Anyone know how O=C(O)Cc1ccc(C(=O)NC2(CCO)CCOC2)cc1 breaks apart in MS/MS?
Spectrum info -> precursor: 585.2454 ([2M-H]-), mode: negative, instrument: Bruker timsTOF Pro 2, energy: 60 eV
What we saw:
248.1289:100[C14H18NO3-] 134.0610:36[C8H8NO-] 91.0544:24[C7H7-] 111.0443:10[C6H7O2-] 188.1082:7[C12H14NO-] 133.0526:6 112.0394:6[C5H6NO2-] 116.0498:5[C8H6N-]
CCS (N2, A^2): 240.2
